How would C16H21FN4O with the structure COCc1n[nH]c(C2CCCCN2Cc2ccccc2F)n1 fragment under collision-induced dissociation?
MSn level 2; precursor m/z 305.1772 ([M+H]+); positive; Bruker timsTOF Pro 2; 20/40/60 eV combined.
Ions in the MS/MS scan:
83.030 [5]
109.046 [95]
192.119 [100]
305.178 [65]
